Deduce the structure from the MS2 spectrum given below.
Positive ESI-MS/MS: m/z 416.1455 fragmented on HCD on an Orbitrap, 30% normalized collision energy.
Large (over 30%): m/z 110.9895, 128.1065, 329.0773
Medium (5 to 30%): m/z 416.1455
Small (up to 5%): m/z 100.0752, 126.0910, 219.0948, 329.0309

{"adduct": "[M+H]+", "neutral_losses": "C4H9NO (morpholine) to 329.0773", "formula": "C21H25N3O2S2", "smiles": "CCc1ccc2nc(N(CCCN3CCOCC3)C(=O)c3cccs3)sc2c1"}
